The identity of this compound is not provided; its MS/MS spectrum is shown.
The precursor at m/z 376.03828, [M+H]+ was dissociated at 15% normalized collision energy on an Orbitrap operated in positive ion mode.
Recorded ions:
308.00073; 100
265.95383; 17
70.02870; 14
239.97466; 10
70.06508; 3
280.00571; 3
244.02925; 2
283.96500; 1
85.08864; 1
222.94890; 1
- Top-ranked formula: C15H16Cl3N3O2
- SMILES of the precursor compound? CCCN(CCOc1c(Cl)cc(Cl)cc1Cl)C(=O)n1ccnc1
- Name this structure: Prochloraz
